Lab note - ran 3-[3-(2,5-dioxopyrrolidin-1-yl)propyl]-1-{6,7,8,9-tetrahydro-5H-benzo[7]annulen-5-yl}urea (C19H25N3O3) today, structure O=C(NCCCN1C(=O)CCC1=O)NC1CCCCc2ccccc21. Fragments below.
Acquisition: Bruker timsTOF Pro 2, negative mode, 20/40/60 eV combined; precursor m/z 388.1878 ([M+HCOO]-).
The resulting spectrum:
(98.024,11) "C4H4NO2-"; (127.090,6) "C6H11N2O-"; (137.071,5) "C7H9N2O-"; (155.082,51) "C7H11N2O2-"; (283.143,10) "C17H19N2O2-"; (311.141,11) "C18H19N2O3-"; (342.182,100) "C19H24N3O3-"; (343.166,40); (388.192,4)
